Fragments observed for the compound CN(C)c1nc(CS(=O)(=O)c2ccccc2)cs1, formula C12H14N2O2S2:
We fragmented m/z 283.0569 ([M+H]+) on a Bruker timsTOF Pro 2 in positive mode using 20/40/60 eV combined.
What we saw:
| m/z | rel. int. |
|---|---|
| 283.057 | 19 |
| 143.048 | 7 |
| 141.049 | 100 |
| 127.033 | 4 |
| 114.037 | 3 |
| 100.022 | 2 |
| 97.076 | 14 |
| 71.060 | 9 |
| 70.995 | 6 |
